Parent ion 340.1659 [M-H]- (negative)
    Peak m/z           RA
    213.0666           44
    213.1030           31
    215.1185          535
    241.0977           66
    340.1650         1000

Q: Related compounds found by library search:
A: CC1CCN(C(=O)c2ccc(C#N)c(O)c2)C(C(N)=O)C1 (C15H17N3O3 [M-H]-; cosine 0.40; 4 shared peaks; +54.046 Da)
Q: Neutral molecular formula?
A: C19H23N3O3
Q: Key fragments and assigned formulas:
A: 241.0977 C14H13N2O2-; 215.1185 C13H15N2O-; 213.1030 C13H13N2O-; 213.0666 C12H9N2O2-
Q: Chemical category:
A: Organic acids and derivatives > Carboxylic acids and derivatives > Amino acids, peptides, and analogues
Q: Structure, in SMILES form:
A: Cc1oc2nc3c(c(NC(=O)CN4CCCC4=O)c2c1C)CCCC3
Q: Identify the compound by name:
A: Coluracetam
Q: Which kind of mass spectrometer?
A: Orbitrap ID-X, MSn scans merged into one pseudo-MS2
Q: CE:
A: merged NCE 20/40/60
